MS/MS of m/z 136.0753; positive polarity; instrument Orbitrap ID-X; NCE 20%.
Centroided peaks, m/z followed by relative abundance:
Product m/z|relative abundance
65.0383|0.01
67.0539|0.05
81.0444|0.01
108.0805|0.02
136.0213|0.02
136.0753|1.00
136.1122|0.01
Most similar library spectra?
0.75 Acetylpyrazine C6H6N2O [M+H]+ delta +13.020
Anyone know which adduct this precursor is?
[M+H-H2O]+
Q: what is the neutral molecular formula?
C8H11NO2
Precursor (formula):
C8H10NO+
Enter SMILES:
Cc1cc(C(=O)O)c(C)n1C
Best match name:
1,2,5-trimethyl-1H-pyrrole-3-carboxylic acid
